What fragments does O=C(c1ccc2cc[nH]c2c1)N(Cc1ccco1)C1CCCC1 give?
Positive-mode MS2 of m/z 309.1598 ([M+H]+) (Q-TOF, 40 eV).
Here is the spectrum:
above 30% of base peak at m/z 81.0348 [C5H5O+] / 144.0453 [C9H6NO+].
5-30% at m/z 116.0504 [C8H6N+].
below 5% at m/z 130.0663 [C9H8N+] / 143.0610 [C9H7N2+] / 168.0814 / 173.0717 [C10H9N2O+].
Collision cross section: 174.1
